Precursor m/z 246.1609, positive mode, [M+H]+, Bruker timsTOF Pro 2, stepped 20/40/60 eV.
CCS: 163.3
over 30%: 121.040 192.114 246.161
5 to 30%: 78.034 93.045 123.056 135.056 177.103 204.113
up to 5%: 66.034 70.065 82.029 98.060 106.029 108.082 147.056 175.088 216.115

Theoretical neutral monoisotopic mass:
245.1528
Formula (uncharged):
C14H19N3O
Enter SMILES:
O=C(c1ccc(NCC2CC2)nc1)N1CCCC1
